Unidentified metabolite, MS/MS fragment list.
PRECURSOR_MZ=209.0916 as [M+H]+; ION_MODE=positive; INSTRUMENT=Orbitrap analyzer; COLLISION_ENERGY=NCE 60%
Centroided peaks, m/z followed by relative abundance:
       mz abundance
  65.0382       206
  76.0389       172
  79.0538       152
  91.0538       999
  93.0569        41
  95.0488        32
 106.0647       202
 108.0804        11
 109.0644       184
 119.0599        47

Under [M+H]+, neutral M equals 209.0916 - 1.0073 = 208.0843 Da.
Note: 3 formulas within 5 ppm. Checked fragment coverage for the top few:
C8H14F2N2S -1.2 ppm, 20%
C5H13ClN6O +1.9 ppm, 0%
C10H12N2O3 -2.3 ppm, 100%
C10H12N2O3 accounts for m/z 76.0389 as C2H6NO2+, something the runner-up C8H14F2N2S cannot do.
Formula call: C10H12N2O3 | -2.3 ppm | RDBE 6
The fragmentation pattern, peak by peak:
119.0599 C7H7N2+, loss of C3H6O3
106.0647 C7H8N+, loss of C3H5NO3
91.0538 C7H7+, loss of C3H6N2O3
79.0538 C6H7+, loss of C4H6N2O3
76.0389 C2H6NO2+, loss of C8H7NO
These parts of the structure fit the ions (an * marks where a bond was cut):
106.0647 *Nc1cccc(C)c1
91.0538 *c1cccc(C)c1
79.0538 *c1cccc(*)c1
76.0389 *NCC(=O)O
Best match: Cc1cccc(NC(=O)NCC(=O)O)c1 [C10H12N2O3]
